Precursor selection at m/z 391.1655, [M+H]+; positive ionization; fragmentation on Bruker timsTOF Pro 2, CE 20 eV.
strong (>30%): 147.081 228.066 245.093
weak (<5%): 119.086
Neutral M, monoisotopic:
390.1580
Identify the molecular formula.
C23H22N2O4
Molecular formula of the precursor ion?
C23H23N2O4+
Give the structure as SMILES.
Cc1ccc(C(=O)NC2CCOc3c(C)cccc32)cc1NC(=O)c1ccco1
